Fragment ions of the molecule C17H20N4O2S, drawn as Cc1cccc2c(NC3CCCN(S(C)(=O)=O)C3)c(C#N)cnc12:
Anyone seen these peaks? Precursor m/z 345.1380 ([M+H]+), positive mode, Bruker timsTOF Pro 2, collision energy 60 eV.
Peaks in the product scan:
Big peaks (above 30% of base peak)	84.0808 [C5H10N+]
Mid-size peaks (5-30%)	184.0875 [C11H10N3+]	83.0731 [C5H9N+]	82.0652 [C5H8N+]
Small peaks (below 5%)	183.0791	182.0723 [C11H8N3+]	162.0586 [C6H12NO2S+]	157.0752	142.0538	130.0653	108.0117 [C2H6NO2S+]	78.9847 [CH3O2S+]	68.0496 [C4H6N+]
Collision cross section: 178.1
